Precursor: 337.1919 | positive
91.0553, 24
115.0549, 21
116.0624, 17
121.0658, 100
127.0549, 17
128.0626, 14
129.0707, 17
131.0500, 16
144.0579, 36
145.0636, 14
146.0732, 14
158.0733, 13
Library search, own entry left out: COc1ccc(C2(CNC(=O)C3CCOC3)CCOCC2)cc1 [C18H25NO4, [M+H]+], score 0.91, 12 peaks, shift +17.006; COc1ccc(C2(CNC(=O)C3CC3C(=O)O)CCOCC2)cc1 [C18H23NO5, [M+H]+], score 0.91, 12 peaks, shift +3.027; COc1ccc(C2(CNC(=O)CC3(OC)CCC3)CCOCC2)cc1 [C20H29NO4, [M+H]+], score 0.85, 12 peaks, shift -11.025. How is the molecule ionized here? [M+H]+. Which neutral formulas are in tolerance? C13H26ClFN6O (+1.7 ppm), C21H24N2O2 (+2.5 ppm), C13H28N4O4S (+4.5 ppm), C14H29FN4S2 (+8.5 ppm), C26H24 (-9.5 ppm); 32 CHNOPSFCl formulas within 10 ppm. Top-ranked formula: C21H24N2O2. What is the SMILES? COc1ccc(C2(CNCc3ccc(C#N)cc3)CCOCC2)cc1. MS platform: Bruker timsTOF Pro 2. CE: 60 eV. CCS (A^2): 187.2.
